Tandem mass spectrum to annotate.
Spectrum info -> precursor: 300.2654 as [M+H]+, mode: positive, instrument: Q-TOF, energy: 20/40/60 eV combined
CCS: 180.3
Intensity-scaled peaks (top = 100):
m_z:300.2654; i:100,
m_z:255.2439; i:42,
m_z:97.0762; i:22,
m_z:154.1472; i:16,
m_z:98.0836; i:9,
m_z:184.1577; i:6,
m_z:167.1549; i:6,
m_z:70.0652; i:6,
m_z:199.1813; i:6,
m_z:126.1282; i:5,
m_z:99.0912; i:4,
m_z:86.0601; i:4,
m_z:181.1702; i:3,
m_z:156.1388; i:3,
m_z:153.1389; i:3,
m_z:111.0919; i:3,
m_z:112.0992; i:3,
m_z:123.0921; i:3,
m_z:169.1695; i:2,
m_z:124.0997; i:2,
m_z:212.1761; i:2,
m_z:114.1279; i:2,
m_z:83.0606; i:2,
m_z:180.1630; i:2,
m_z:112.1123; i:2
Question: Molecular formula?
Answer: C16H33N3O2
Question: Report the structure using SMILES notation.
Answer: CCCCC(C(N)=O)N1CCN(CC(O)C(C)(C)C)CC1
